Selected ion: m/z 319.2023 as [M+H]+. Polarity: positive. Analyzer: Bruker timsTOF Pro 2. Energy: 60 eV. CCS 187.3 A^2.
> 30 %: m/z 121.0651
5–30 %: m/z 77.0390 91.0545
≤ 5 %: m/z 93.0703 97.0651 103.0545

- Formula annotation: C18H26N2O3
- Structure, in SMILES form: c1(CNC(=O)N2CCC23CCOC3)ccc(OCCC)cc1C
